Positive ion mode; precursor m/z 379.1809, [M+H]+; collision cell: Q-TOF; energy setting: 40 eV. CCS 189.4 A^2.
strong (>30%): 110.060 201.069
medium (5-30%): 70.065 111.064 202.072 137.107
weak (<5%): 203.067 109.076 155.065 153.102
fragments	201.069 C8H13N2O2S+; 137.107 C8H13N2+; 110.060 C6H8NO+; 109.076 C6H9N2+; 70.065 C4H8N+
formula	C18H26N4O3S
smiles	O=S(=O)(c1c(CC)nn(C)c1CC)N1CCC(Oc2cccnc2C)C1
